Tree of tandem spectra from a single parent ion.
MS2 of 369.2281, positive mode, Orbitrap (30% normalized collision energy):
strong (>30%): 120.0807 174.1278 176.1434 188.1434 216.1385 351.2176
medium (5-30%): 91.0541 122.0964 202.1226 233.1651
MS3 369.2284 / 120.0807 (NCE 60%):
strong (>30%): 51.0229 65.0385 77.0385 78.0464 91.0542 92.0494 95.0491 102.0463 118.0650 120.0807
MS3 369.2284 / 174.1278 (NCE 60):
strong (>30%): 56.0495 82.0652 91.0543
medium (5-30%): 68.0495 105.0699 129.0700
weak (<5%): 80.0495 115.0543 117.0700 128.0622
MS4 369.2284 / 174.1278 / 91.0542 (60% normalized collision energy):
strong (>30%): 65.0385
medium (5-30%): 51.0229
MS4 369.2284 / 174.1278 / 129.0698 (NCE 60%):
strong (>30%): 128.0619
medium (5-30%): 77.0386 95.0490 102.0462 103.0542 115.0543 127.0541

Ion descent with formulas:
C21H29N4O2+, minus C13H19N3O2 gives C8H10N+
C21H29N4O2+, minus C9H13N3O2 gives C12H16N+, minus C5H9N gives C7H7+
C21H29N4O2+, minus C9H13N3O2 gives C12H16N+, minus C2H7N gives C10H9+
1. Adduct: [M+H]+
2. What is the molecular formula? C21H28N4O2
3. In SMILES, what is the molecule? c1(CC2CCN(C(=O)Cn3cc(CC4(O)CCC4)nn3)CC2)ccccc1
